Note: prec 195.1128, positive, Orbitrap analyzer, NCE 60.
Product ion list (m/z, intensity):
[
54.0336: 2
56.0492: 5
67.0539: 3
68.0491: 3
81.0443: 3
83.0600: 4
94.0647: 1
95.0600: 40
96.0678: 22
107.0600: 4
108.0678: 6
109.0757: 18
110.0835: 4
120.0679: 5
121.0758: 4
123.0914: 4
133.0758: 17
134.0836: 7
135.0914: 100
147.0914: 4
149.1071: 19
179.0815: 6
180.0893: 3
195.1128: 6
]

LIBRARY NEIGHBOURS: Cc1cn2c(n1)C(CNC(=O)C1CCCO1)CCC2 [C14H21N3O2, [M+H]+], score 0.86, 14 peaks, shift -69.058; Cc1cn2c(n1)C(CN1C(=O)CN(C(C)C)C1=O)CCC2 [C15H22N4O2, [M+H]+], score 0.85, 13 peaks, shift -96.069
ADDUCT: [M+H]+
NEUTRAL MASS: 194.1055
FORMULA: C10H14N2O2
PRECURSOR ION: C10H15N2O2+
SMILES: Cc1cn2c(n1)C(C)CC(C(=O)O)C2
